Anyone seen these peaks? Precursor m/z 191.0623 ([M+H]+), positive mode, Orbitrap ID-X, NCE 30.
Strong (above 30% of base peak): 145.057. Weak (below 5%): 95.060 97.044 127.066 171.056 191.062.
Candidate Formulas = C12H11Cl (+0.5 ppm), C7H8F2N2O2 (-1.9 ppm), C10H7FN2O (+4.1 ppm); 4 CHNOPSFCl formulas within 5 ppm
Formula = C7H8F2N2O2
Fragments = 145.057 C6H7F2N2+
Smiles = OC(=O)Cn1nc(C(F)F)cc1C
